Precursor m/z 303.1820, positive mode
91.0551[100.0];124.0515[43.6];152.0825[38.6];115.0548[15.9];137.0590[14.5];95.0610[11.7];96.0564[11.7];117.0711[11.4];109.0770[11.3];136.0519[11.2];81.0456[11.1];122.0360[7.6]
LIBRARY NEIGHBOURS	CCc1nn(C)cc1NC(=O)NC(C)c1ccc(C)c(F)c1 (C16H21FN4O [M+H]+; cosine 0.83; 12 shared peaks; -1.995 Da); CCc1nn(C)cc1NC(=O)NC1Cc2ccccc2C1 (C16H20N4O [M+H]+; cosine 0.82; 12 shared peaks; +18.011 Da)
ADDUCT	[M+H]+
FORMULA	C16H22N4O2
FRAGMENTS	152.0825 C7H10N3O+; 124.0515 C5H6N3O+; 91.0551 C7H7+
DIAGNOSTIC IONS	91.0551 = benzyl/tropylium
SMILES	n1(C)cc(NC(=O)NC(CO)Cc2ccccc2)c(CC)n1
NAME	3-(3-ethyl-1-methyl-1H-pyrazol-4-yl)-1-[(2S)-1-hydroxy-3-phenylpropan-2-yl]urea
INSTRUMENT	Bruker timsTOF Pro 2
COLLISION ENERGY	60 eV
CCS	178.2
